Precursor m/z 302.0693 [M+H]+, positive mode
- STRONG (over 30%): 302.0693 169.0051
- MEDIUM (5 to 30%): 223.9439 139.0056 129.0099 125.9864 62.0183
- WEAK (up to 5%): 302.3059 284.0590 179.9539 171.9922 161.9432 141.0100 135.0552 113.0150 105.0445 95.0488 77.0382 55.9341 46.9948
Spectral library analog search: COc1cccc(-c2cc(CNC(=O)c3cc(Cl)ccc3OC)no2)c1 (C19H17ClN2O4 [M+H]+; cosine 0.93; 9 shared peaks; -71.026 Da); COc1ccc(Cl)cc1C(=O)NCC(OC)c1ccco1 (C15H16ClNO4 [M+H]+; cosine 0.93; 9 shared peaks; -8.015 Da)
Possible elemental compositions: C15H12ClN3O2 (+0.7 ppm), C14H12N3O3P (+1.3 ppm), C13H8FN5O3 (+3.0 ppm), C12H13ClFN3O3 (-3.1 ppm), C13H16FNO2S2 (+4.6 ppm); 22 CHNOPSFCl formulas within 5 ppm
Elemental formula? C15H12ClN3O2
Give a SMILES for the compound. COc1ccc(Cl)cc1C(=O)Nc1nc2ccccc2[nH]1
Assigned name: N-(1H-benzimidazol-2-yl)-5-chloro-2-methoxybenzamide
Instrument: Orbitrap ID-X
Which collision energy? stepped or merged NCE 20/30/60
